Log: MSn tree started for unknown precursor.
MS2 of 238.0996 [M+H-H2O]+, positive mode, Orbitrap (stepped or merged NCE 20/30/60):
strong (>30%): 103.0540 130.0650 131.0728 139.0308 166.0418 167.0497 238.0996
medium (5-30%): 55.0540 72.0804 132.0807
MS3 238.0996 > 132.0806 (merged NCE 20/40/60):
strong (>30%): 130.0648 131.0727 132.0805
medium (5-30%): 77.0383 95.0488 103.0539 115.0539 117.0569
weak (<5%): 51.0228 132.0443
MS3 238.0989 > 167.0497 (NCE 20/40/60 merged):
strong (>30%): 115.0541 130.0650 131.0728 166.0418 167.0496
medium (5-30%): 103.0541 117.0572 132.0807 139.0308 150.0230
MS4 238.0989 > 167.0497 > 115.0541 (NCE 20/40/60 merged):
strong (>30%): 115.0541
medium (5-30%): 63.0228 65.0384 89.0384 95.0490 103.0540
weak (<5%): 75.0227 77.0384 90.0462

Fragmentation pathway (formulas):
C13H17ClNO+ -(C4H7ClO)-> C9H10N+
{"formula": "C13H18ClNO2", "smiles": "C1(C)(C)COC(O)(c2cccc(Cl)c2)C(C)N1", "name": "Radafaxine"}
